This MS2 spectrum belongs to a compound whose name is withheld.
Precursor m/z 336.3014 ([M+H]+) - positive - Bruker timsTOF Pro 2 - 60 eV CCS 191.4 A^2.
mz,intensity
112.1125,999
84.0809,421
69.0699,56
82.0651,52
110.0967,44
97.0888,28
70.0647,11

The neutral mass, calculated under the [M+H]+ assumption, is 336.3014 - 1.0073 = 335.2941 Da.
Accurate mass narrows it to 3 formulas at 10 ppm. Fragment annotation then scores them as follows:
C20H37N3O +1.4 ppm, 100%
C17H38FN3O2 -2.0 ppm, 0%
C13H34FN9 +6.0 ppm, 94%
Of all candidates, C20H37N3O explains the product ions best (+1.4 ppm, RDBE 4).
Candidate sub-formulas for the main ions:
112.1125 C7H14N+, loss of C13H24N2O
110.0967 C7H12N+, loss of C13H26N2O
84.0809 C5H10N+, loss of C15H28N2O; tetrahydropyridinium (piperidine type)
82.0651 C5H8N+, loss of C15H30N2O
69.0699 C5H9+, loss of C15H29N3O
Formula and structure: C20H37N3O; CCN1CCC(N2CCC(C(=O)NCC3(C(C)C)CC3)CC2)CC1
